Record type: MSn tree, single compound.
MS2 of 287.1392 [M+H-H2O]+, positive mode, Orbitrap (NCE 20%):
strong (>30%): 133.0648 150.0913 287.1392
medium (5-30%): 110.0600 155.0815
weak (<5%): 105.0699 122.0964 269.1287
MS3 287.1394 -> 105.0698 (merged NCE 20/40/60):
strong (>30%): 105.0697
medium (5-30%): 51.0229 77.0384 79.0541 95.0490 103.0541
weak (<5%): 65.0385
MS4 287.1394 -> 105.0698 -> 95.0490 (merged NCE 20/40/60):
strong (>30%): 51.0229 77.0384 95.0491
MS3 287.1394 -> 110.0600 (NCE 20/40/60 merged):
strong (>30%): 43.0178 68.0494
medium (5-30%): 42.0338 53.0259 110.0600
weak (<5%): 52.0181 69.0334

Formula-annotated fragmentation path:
C16H19N2O3+ -(C8H10N2O3)-> C8H9+
C16H19N2O3+ -(C10H11NO2)-> C6H8NO+
Neutral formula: C16H20N2O4
Predicted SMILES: Cc1noc(C)c1CC(=O)NCC1(O)CCCc2occc21
